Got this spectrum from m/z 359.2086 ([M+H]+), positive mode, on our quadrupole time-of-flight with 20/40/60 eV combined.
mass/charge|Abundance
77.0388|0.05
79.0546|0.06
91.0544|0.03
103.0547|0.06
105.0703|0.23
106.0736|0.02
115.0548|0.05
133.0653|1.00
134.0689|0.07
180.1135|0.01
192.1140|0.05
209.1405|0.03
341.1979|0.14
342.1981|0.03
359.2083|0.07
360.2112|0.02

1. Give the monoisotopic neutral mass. 358.2005
2. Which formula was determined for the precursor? C19H27N4O3+
3. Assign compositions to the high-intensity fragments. 341.1979 C19H25N4O2+; 133.0653 C9H9O+; 105.0703 C8H9+; 103.0547 C8H7+; 79.0546 C6H7+
4. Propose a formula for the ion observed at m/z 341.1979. C19H25N4O2+
5. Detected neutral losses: H2O (water) to 341.1979
6. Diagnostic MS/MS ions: 91.0544 = benzyl/tropylium, 77.0388 = phenyl
7. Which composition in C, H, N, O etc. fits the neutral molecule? C19H26N4O3
8. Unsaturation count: 9
9. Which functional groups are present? amide; alcohol; benzene ring
10. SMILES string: C(C)c1ccccc1C(=O)NCC1CC(c2nn(C)c(=O)n2C)CC1O
